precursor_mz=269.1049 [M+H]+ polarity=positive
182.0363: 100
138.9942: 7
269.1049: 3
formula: C13H17ClN2O2
fragments: 182.0363 C9H9ClNO+, 138.9942 C7H4ClO+
smiles: O=C(NCCN1CCOCC1)c1ccc(Cl)cc1
name: moclobemide
instrument: Orbitrap ID-X
collision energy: NCE 30
